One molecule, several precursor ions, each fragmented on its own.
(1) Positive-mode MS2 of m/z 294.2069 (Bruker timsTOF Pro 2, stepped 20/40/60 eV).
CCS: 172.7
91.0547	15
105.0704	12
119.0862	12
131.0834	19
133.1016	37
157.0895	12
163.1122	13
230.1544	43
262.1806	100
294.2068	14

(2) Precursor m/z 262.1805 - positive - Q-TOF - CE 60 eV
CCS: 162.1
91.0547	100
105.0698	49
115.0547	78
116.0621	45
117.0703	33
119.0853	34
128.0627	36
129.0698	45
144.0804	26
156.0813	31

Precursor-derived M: 293.1996 from 294.2069 as [M+H]+, 293.1994 from 262.1805 as [M+H-CH3OH]+.
Question: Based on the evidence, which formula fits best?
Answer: C17H27NO3
Question: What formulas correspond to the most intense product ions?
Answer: from the [M+H]+ precursor, 262.1806 C16H24NO2+, 230.1544 C15H20NO+, 163.1122 C11H15O+, 133.1016 C10H13+, 91.0547 C7H7+
Question: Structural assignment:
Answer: COC(CN1CC(c2cc(C)ccc2C)OCC1C)OC
